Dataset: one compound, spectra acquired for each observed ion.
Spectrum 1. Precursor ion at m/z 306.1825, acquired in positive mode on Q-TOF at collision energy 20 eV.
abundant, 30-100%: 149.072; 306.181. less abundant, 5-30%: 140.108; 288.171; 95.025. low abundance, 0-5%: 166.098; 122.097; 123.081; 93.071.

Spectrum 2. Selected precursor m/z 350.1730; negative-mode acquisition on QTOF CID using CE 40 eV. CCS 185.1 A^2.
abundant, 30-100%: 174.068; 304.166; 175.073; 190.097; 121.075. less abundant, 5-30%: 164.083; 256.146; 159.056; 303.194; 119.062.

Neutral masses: 305.1752 from 306.1825 as [M+H]+; 305.1748 from 350.1730 as [M+HCOO]-.
Q: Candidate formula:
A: C16H23N3O3
Q: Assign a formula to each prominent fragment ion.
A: from the [M+H]+ precursor, 288.171 C16H22N3O2+; 149.072 C8H9N2O+; 140.108 C8H14NO+; 95.025 C4H3N2O+
Q: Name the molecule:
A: 1-(cyclopropylmethyl)-N-[(1R,3R)-3-hydroxy-7-oxaspiro[3.5]nonan-1-yl]-1H-pyrazole-4-carboxamide
Q: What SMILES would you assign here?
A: O=C(NC1CC(O)C12CCOCC2)c1cnn(CC2CC2)c1
